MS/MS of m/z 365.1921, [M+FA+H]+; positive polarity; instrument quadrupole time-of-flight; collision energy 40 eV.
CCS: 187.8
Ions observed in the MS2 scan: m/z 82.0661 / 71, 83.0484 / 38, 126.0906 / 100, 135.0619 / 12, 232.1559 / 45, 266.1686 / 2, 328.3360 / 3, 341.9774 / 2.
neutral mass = 318.1804
precursor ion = C16H25N6O4+
fragments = 232.1559 C12H18N5+, 126.0906 C7H12NO+, 82.0661 C5H8N+
formula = C15H22N6O2
rdbe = 8
groups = amide; tertiary amine; piperidine; imidazole
smiles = Cc1nonc1C(=O)NCC1CCCN(C)C1c1cncn1C
